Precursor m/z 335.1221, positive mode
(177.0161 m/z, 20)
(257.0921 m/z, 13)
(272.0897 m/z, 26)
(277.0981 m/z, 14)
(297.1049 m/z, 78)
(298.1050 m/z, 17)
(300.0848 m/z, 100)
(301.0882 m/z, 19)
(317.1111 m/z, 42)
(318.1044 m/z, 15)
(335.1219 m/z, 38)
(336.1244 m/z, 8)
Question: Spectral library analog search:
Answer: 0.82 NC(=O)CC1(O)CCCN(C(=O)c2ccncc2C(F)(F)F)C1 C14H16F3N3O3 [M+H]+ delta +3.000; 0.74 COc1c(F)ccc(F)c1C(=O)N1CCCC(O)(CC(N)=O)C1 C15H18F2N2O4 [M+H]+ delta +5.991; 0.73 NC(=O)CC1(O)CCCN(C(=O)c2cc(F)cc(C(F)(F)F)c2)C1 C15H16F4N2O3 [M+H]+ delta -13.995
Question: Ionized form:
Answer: [M+H]+
Question: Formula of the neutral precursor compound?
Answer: C14H17F3N2O4
Question: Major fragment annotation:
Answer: 317.1111 C14H16F3N2O3+, 300.0848 C14H13F3NO3+, 297.1049 C14H15F2N2O3+, 272.0897 C13H13F3NO2+, 177.0161 C7H4F3O2+
Question: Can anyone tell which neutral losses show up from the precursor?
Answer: H2O (water) to 317.1111
Question: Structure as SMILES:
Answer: Cc1cc(C(=O)N2CCCC(O)(CC(N)=O)C2)c(C(F)(F)F)o1
Question: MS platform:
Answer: Bruker timsTOF Pro 2
Question: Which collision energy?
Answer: 20 eV
Question: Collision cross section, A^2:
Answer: 167.9
